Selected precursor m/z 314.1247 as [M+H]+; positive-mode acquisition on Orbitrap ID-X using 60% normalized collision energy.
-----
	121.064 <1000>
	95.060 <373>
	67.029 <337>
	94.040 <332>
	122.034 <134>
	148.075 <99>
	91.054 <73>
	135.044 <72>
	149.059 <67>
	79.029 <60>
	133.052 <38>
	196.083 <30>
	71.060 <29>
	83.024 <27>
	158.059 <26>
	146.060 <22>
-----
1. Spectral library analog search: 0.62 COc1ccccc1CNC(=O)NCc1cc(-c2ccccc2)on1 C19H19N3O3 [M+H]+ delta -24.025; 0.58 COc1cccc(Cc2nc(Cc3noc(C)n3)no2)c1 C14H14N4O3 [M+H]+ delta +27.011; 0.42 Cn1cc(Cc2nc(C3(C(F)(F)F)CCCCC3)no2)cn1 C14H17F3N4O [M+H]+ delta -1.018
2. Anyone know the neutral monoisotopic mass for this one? 313.1175
3. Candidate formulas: C15H15N5O3 (-0.2 ppm), C12H19ClF3N3O (+1.8 ppm), C10H16ClN9O (+2.5 ppm), C8H21ClN7O2P (-2.8 ppm), C12H16FN5O4 (-3.9 ppm); 19 CHNOPSFCl formulas within 5 ppm
4. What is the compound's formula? C15H15N5O3
5. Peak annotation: 149.059 C9H9O2+, 135.044 C8H7O2+, 121.064 C8H9O+, 91.054 C7H7+
6. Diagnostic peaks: 135.044 = methylenedioxybenzyl or methoxybenzoyl
7. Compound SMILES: CCn1nnc2c(=O)n(CC(=O)c3ccc(OC)cc3)cnc21
